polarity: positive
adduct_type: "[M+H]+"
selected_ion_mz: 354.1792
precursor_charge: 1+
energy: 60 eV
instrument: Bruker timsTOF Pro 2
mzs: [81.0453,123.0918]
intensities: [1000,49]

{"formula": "C18H22F3N3O", "fragments": "123.0918 C7H11N2+, 81.0453 C4H5N2+", "smiles": "CC(C)n1ccc(CN2CC(O)CC2c2ccccc2C(F)(F)F)n1"}
